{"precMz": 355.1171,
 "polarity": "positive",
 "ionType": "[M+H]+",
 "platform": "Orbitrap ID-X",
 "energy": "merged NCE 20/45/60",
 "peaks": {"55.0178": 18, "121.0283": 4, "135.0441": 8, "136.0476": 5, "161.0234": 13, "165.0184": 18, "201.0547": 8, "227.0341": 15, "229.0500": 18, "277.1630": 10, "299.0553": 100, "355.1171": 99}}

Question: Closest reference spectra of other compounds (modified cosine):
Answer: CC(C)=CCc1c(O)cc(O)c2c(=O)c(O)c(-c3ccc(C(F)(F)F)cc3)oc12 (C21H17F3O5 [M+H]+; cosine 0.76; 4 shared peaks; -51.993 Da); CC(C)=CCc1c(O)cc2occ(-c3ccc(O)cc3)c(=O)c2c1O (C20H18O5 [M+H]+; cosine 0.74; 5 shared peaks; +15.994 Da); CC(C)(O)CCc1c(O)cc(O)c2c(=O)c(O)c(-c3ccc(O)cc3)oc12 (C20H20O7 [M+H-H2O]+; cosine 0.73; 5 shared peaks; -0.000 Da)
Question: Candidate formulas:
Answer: C14H19FN6S2 (+0.4 ppm), C20H18O6 (-1.5 ppm), C17H10N10 (+2.4 ppm); 51 CHNOPSFCl formulas within 5 ppm
Question: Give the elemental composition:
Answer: C20H18O6
Question: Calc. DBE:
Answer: 12
Question: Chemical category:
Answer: Phenylpropanoids and polyketides > Isoflavonoids
Question: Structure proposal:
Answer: CC(C)=CCc1c(O)cc(O)c2c(=O)c(-c3ccc(O)cc3O)coc12
Question: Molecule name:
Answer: 2,3-Dehydrokievitone
Question: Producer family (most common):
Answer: Fabaceae
